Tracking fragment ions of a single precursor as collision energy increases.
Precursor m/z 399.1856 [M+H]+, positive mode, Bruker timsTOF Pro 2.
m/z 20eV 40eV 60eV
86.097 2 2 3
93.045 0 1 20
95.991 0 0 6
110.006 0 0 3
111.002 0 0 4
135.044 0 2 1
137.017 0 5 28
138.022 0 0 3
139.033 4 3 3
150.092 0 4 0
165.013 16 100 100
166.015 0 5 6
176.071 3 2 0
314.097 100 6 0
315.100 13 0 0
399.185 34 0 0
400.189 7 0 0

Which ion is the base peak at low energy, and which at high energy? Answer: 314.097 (C16H16N3O2S+) and 165.013 (C7H5N2OS+), respectively.
fragments	314.097 C16H16N3O2S+, 165.013 C7H5N2OS+, 137.017 C6H5N2S+
formula	C21H26N4O2S
smiles	COc1ccccc1C(CNC(=O)c1sc2nccn2c1C)N1CCCCC1
